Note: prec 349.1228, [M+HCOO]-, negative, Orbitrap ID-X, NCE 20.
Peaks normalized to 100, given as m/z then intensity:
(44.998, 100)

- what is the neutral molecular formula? C16H20N2O2S
- How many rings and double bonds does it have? 8
- SMILES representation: c1(CNC(=O)NCC(OC)c2ccccc2C)cccs1
